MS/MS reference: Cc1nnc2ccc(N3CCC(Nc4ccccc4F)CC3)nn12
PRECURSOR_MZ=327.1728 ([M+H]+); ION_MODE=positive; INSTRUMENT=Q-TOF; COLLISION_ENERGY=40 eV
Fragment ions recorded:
high (30-100%)	135.068 [C6H7N4+]; 162.079 [C7H8N5+]; 216.125 [C11H14N5+]; 327.174 [C17H20FN6+]
mid (5-30%)	121.077; 122.041 [C7H5FN+]; 136.057 [C8H7FN+]; 138.072 [C8H9FN+]; 148.088; 150.073 [C9H9FN+]; 161.085 [C8H9N4+]; 164.088 [C10H11FN+]; 176.092; 188.094 [C9H10N5+]
low (0-5%)	124.058 [C7H7FN+]; 175.098 [C9H11N4+]
CCS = 183.0
